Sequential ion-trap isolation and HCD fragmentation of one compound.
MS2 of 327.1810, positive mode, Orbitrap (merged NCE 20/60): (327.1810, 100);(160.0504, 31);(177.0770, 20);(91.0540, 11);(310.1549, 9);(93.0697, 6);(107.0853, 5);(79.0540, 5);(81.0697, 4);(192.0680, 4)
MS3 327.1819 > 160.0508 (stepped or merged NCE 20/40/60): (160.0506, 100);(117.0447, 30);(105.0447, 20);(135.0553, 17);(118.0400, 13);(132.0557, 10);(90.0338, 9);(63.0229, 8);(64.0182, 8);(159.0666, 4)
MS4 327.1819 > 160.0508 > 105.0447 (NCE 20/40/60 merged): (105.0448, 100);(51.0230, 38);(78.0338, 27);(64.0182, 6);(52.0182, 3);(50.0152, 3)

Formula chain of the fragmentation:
C18H23N4O2+ -(C10H17NO)-> C8H6N3O+ -(C2HNO)-> C6H5N2+
Q: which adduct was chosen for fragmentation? [M+H]+
Molecular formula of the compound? C18H22N4O2
Top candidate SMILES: NC(=O)c1cnc2[nH]ccc2c1NC1C2CC3CC1CC(O)(C3)C2
Name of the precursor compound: Peficitinib
